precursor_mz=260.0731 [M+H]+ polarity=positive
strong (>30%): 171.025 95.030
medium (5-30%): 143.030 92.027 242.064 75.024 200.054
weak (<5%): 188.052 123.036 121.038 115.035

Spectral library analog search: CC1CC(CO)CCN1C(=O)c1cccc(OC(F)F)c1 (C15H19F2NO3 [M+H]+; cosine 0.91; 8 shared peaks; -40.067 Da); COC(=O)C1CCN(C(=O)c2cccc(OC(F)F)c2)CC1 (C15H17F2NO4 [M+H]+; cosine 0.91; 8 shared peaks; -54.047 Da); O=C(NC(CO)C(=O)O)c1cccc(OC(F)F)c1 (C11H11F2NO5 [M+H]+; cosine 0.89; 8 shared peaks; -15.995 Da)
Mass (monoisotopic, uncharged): 259.0656
Molecular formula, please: C11H11F2NO4
Product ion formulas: 242.064 C11H10F2NO3+, 200.054 C9H8F2NO2+, 171.025 C8H5F2O2+, 143.030 C7H5F2O+, 115.035 C6H5F2+
Output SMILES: O=C(O)CCNC(=O)c1cccc(OC(F)F)c1
Name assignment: 3-{[3-(difluoromethoxy)phenyl]formamido}propanoic acid
Instrument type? Bruker timsTOF Pro 2
Which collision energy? stepped 20/40/60 eV
